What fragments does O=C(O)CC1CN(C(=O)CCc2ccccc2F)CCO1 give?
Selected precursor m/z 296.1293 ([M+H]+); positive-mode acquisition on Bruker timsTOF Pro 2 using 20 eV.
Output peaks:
86.0605   10%
100.0763   3%
110.0610   3%
123.0608   50%
128.0712   96%
146.0817   100%
151.0558   14%
236.1084   7%
296.1309   63%
CCS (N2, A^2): 159.7
